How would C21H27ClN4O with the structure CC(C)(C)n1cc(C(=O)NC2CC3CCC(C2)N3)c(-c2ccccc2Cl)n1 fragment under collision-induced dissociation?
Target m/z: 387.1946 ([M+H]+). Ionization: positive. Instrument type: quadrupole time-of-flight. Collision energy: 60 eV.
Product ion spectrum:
205.0170 999 C10H6ClN2O+
178.0064 167
150.0114 60
179.0378 44 C9H8ClN2+
222.0440 41 C10H9ClN3O+
91.0545 29 C7H7+
149.0161 25
77.0390 23 C6H5+
CCS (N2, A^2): 200.5
